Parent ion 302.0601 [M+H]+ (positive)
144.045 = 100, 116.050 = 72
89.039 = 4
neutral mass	301.0521
candidate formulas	C8H17Cl2N5OS (-0.9 ppm), C11H12FN3O4S (-1.4 ppm), C14H11N3O3S (+2.4 ppm), C12H16NO4PS (-3.1 ppm), C8H11ClF3N5O2 (-8.3 ppm); 52 CHNOPSFCl formulas within 10 ppm
formula	C14H11N3O3S
precursor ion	C14H12N3O3S+
fragments	144.045 C9H6NO+; 116.050 C8H6N+
smiles	c1(CNC(=O)c2cccc3cc[nH]c23)nc(C(=O)O)cs1
instrument	Bruker timsTOF Pro 2
collision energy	40 eV
ccs	167.5
